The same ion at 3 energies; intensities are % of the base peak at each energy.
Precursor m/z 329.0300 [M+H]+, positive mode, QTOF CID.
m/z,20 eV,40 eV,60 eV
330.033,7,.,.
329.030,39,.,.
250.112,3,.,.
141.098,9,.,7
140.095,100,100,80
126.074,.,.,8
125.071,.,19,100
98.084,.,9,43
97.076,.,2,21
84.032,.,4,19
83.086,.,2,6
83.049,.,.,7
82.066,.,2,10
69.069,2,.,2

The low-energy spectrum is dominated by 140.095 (C7H12N2O+), the high-energy spectrum by 125.071 (C6H9N2O+).
FORMULA	C13H14BrFN2O2
SMILES	CC(C)(C)c1nnc(COc2ccc(Br)cc2F)o1
